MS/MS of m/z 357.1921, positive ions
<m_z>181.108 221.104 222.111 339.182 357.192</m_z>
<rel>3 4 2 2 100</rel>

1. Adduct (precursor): [M+H]+
2. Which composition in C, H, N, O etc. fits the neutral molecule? C19H24N4O3
3. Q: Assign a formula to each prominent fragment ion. 221.104 C10H13N4O2+, 181.108 C8H13N4O+
4. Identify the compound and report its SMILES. CC(C)c1ccc(OCC(=O)Nc2cc(N3CCOCC3)ncn2)cc1
5. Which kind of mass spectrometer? Orbitrap ID-X
6. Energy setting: 20% (normalized)
